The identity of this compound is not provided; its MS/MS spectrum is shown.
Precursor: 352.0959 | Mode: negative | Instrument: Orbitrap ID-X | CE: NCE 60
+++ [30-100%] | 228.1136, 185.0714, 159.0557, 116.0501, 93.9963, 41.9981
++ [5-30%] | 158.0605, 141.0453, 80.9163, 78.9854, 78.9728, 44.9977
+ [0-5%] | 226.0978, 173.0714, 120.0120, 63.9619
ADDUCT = [M+HCOO]-
FORMULA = C14H17N3O3S
RDBE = 8
SMILES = CS(=O)(=O)N1CCN(C(=O)c2cccc3cc[nH]c23)CC1
